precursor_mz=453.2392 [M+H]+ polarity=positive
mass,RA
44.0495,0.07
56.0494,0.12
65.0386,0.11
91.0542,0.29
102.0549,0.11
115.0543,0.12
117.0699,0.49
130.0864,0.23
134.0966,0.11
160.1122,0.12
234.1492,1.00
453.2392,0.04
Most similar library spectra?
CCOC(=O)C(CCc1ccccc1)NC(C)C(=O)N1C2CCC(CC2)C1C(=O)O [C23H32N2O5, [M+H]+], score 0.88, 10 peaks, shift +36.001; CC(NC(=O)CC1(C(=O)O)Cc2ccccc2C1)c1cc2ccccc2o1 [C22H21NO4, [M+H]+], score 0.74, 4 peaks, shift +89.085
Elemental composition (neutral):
C26H32N2O5
Give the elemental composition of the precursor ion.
C26H33N2O5+
Identify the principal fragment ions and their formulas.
234.1492 C14H20NO2+, 160.1122 C11H14N+, 130.0864 C6H12NO2+, 117.0699 C9H9+, 115.0543 C9H7+, 91.0542 C7H7+, 65.0386 C5H5+, 56.0494 C3H6N+
What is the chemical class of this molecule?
Organic acids and derivatives > Peptidomimetics > Peptoid-peptide hybrids
Predicted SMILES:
CCOC(=O)C(CCc1ccccc1)NC(C)C(=O)N(CC(=O)O)C1Cc2ccccc2C1
Identify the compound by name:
Delapril
MS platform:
Orbitrap ID-X, MSn scans merged into one pseudo-MS2
CE:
stepped or merged NCE 20/30/40/60
